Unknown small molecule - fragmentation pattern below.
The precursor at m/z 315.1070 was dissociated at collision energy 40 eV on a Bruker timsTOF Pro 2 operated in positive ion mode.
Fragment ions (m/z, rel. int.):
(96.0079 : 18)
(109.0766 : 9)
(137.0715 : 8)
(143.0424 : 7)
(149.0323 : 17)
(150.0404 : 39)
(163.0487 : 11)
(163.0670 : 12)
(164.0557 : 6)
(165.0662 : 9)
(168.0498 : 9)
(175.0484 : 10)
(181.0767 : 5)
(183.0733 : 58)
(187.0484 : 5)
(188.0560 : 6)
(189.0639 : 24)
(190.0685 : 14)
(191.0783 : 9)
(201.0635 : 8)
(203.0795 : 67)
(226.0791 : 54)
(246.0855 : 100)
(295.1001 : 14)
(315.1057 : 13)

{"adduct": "[M+H]+", "formula": "C13H13F3N4O2", "smiles": "O=C(NCC1CCc2nc(C(F)(F)F)cn2C1)c1ccon1"}
